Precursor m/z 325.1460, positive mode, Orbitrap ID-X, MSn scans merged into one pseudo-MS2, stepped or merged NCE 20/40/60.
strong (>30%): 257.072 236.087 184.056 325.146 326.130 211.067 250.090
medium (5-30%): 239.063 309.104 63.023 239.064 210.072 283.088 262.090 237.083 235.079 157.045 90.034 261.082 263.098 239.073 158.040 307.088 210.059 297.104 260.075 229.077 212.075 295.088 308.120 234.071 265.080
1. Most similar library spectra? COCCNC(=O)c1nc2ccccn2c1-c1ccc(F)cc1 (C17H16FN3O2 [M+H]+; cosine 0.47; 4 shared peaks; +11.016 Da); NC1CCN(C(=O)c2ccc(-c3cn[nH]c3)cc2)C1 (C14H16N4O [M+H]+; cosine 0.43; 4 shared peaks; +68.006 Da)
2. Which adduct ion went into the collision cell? [M+H]+
3. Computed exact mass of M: 324.1386
4. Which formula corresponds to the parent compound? C18H17FN4O
5. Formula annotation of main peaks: 257.072 C17H9N2O+, 236.087 C16H11FN+, 211.067 C13H8FN2+
6. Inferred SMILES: NC(=O)c1cccc2[nH]c(-c3ccc(C4CCCN4)cc3F)nc12
